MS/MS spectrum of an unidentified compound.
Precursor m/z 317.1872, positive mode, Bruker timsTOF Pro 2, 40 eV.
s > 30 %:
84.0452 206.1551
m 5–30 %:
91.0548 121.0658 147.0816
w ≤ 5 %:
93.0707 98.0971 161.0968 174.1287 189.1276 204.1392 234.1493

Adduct [M+H]+ -> M = 317.1872 - 1.0073 = 316.1799 Da
Formula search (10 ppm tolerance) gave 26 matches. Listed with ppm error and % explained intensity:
C11H24N8OS +1.7 ppm, 98%
C18H24N2O3 +3.9 ppm, 100%
C12H25N6O2P +7.2 ppm, 100%
C13H22F2N6O -7.6 ppm, 100%
C11H21FN8O2 +8.8 ppm, 100%
Equal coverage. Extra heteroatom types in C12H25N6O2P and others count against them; C18H24N2O3 stands (+3.9 ppm, RDBE 8).
With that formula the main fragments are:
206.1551 C13H20NO+, loss of C5H5NO2
147.0816 C10H11O+, loss of C8H14N2O2
121.0658 C8H9O+, loss of C10H16N2O2
98.0971 C6H12N+, loss of C12H13NO3
91.0548 C7H7+, loss of C11H18N2O3; benzyl/tropylium
84.0452 C4H6NO+, loss of C14H19NO2
Fragment-to-structure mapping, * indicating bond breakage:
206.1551 *N1CCC(Cc2ccccc2OC)CC1
121.0658 *Cc1ccccc1OC
98.0971 *CC1CCN(*)CC1
91.0548 *Cc1ccccc1*
The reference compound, COc1ccccc1CC1CCN(C(=O)C2CCC(=O)N2)CC1, has the formula C18H24N2O3.
